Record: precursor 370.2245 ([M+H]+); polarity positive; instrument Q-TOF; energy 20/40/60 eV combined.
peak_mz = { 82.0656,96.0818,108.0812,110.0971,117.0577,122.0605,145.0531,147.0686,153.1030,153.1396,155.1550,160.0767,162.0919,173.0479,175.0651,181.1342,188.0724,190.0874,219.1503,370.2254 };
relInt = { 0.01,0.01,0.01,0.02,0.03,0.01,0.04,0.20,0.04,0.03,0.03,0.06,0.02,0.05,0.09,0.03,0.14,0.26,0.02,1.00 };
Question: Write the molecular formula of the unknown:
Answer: C20H27N5O2
Question: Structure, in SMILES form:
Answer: CCN1CCC2CCC(C1)N2C(=O)c1nnn(-c2ccc(OC)cc2)c1C
